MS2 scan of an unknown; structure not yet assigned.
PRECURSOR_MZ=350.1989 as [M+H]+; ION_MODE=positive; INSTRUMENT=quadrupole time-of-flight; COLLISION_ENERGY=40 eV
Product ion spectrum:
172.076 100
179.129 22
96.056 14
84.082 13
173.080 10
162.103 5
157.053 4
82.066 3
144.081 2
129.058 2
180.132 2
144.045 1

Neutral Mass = 349.1903
Formula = C20H23N5O
Groups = amide; aniline nitrogen; benzene ring; indole; piperidine
Smiles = c1ccnnc1NC1CCN(C(=O)c2c[nH]c3c(CC)cccc23)CC1
